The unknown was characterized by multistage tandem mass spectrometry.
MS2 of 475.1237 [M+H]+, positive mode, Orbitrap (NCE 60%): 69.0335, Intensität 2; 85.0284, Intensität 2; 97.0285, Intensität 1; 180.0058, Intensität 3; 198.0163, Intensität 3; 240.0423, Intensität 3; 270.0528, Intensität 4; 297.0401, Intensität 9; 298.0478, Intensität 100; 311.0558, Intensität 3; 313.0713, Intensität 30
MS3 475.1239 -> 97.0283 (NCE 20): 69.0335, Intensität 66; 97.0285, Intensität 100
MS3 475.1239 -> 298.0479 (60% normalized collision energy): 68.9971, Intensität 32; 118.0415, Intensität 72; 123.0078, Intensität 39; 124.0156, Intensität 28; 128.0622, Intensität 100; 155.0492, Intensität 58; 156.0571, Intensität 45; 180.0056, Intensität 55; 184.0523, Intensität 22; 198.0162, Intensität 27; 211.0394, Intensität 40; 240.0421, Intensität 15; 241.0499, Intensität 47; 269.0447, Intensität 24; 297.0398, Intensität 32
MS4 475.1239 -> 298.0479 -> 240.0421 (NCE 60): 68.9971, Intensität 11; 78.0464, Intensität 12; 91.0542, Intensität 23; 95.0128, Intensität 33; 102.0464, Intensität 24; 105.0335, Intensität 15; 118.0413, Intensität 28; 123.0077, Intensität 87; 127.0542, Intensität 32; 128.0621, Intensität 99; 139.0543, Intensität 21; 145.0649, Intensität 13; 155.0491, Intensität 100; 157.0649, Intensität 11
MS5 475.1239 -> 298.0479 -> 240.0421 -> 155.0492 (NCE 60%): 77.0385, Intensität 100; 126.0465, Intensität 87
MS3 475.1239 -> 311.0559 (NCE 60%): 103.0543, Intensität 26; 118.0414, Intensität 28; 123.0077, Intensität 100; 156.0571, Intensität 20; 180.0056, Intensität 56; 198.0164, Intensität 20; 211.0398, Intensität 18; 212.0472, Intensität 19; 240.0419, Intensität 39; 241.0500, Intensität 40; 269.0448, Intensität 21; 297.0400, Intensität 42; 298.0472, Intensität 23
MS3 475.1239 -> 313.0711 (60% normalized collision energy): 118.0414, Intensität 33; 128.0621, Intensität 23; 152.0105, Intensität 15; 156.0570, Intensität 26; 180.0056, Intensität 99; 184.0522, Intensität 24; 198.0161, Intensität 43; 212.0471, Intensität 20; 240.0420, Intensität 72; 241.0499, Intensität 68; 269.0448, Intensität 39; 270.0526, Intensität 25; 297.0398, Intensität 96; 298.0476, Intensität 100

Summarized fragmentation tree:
C23H23O11+ -(C18H18O9)-> C5H5O2+
C23H23O11+ -(C7H13O5)-> C16H10O6+ -(C2H2O2)-> C14H8O4+
C23H23O11+ -(C6H12O5)-> C17H11O6+
C23H23O11+ -(C6H10O5)-> C17H13O6+
1. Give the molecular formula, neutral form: C23H22O11
2. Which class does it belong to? Isoflavonoid O-glycosides
3. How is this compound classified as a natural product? Shikimates and Phenylpropanoids; Isoflavonoids; Isoflavones
4. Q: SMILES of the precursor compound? COc1c2c(cc3occ(-c4ccc(OC5OC(CO)C(O)C(O)C5O)cc4)c(=O)c13)OCO2
5. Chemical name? 5-Methoxy-4'-(beta-D-glucopyranosyloxy)-6,7-(methylenedioxy)isoflavone
